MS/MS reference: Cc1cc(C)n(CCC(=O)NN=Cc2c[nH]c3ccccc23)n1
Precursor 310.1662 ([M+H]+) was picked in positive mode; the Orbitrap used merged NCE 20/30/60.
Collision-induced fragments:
strong (>30%): 143.060 151.087 214.098
medium (5-30%): 55.018 97.076 116.049 160.087 310.167
weak (<5%): 72.044 97.040 118.065 134.060
